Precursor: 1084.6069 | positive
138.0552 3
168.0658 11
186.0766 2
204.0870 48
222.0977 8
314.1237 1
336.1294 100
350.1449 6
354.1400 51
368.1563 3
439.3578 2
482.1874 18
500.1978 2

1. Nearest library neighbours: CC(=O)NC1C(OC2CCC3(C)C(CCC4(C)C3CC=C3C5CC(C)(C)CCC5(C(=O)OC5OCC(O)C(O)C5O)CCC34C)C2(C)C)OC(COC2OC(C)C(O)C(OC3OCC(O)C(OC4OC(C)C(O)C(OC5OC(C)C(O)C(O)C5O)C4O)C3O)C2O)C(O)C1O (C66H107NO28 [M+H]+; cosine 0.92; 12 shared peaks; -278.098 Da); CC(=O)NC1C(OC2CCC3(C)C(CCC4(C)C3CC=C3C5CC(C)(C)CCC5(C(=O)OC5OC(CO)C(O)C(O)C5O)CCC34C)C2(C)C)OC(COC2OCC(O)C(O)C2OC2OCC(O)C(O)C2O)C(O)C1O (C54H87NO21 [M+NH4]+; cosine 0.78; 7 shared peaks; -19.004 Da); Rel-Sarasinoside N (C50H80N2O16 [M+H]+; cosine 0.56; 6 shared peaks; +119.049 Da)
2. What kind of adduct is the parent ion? [M+H]+
3. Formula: C55H89NO20
4. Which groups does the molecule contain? ester; amide; alcohol; glycoside
5. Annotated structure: CC(=O)NC1C(OC2CCC3(C)C(CCC4(C)C3CC=C3C5CC(C)(C)CCC5(C(=O)OC5OCC(O)C(O)C5O)CCC34C)C2(C)C)OC(COC2OC(C)C(O)C(OC3OC(C)C(O)C(O)C3O)C2O)C(O)C1O
6. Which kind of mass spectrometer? Orbitrap ID-X
7. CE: NCE 15%
